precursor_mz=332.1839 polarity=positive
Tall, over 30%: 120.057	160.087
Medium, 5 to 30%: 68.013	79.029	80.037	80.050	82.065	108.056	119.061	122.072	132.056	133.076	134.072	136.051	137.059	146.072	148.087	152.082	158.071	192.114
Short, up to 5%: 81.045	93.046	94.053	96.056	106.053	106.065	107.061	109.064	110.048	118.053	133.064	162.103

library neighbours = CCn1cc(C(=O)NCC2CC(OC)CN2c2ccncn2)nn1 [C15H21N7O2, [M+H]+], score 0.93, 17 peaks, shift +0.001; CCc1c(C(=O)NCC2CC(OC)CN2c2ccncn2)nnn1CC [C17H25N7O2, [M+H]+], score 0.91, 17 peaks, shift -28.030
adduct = [M+H]+
candidate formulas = C15H21N7O2 (+2.9 ppm), C17H27F2NOS (-4.6 ppm), C11H27ClFN5O3 (-6.1 ppm), C23H22FN (+9.0 ppm), C16H30NO2PS (+9.5 ppm); 32 CHNOPSFCl formulas within 10 ppm
formula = C15H21N7O2
rdbe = 9
smiles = CCn1nncc1C(=O)NCC1CC(OC)CN1c1ccncn1
instrument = Bruker timsTOF Pro 2
collision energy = 60 eV
ccs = 181.3
